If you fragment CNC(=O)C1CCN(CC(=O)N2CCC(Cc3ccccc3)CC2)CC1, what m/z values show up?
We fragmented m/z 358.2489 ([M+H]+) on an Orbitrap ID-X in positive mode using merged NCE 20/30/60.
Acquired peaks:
Ion at 58.0285, int. 3.2 = C2H4NO+ | Ion at 69.0696, int. 2.3 = C5H9+ | Ion at 96.0805, int. 30.0 = C6H10N+ |
Ion at 112.0755, int. 22.4 = C6H10NO+ | Ion at 124.0756, int. 6.3 = C7H10NO+ | Ion at 126.0912, int. 16.7 = C7H12NO+ |
Ion at 155.1179, int. 100.0 = C8H15N2O+ | Ion at 327.2069, int. 9.7 = C20H27N2O2+ | Ion at 358.2485, int. 49.0 = C21H32N3O2+
